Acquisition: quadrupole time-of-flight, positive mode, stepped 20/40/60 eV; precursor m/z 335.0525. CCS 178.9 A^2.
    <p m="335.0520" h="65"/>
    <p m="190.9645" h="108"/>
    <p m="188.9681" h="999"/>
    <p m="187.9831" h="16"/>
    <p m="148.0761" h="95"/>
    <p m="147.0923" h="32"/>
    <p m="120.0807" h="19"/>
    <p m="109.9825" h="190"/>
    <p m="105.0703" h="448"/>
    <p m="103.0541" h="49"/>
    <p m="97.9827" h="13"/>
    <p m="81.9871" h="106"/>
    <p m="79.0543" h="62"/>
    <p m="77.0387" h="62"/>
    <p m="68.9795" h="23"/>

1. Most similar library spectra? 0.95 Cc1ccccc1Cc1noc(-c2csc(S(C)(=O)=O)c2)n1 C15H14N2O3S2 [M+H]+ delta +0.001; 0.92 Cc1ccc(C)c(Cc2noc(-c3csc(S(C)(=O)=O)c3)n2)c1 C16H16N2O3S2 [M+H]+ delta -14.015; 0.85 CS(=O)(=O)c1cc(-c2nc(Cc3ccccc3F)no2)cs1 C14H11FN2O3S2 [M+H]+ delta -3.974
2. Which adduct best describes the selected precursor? [M+H]+
3. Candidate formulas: C11H17ClF2O5S (-0.3 ppm), C8H20ClN4O2PS2 (-0.5 ppm), C15H14N2O3S2 (+1.9 ppm), C10H9ClF6N4 (+9.7 ppm); 113 CHNOPSFCl formulas within 10 ppm
4. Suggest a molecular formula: C15H14N2O3S2
5. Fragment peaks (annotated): 105.0703 C8H9+, 103.0541 C8H7+, 81.9871 C4H2S+, 79.0543 C6H7+, 77.0387 C6H5+
6. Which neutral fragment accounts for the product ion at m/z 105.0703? C7H6N2O3S2
7. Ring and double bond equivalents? 10
8. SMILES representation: Cc1cccc(Cc2noc(-c3csc(S(C)(=O)=O)c3)n2)c1
